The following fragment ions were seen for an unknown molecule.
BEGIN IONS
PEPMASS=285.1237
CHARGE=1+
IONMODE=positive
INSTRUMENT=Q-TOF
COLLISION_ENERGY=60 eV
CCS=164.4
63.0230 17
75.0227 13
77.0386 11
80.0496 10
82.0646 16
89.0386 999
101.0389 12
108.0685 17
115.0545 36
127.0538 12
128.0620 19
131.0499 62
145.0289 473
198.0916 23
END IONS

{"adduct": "[M+H-CH3OH]+", "neutral_mass": "316.1423", "precursor_ion": "C16H17N2O3+", "fragments": "145.0289 C9H5O2+; 89.0386 C7H5+", "formula": "C17H20N2O4", "rdbe": "9", "groups": "amide, methoxy, benzene ring, pyrrolidine, furan", "smiles": "CNC(=O)C1(COC)CCCN1C(=O)c1cc2ccccc2o1"}
